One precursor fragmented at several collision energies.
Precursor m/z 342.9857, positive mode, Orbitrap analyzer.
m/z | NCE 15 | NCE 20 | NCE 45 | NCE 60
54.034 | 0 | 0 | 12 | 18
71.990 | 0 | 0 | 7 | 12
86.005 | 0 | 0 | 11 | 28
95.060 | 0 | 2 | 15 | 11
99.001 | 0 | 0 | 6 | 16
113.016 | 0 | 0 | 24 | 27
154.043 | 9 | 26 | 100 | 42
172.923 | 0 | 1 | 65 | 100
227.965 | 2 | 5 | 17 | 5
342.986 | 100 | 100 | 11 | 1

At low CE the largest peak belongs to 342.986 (C11H12BrN4O2S+); by high CE, 172.923 (C5H2BrO2+) is largest.
{"adduct": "[M+H]+", "fragments": "227.965 C8H7BrNO2+, 172.923 C5H2BrO2+, 154.043 C6H8N3S+, 113.016 C4H5N2S+, 99.001 C3H3N2S+, 54.034 C3H4N+", "formula": "C11H11BrN4O2S", "smiles": "Cc1nnc(N2CC(NC(=O)c3ccc(Br)o3)C2)s1"}
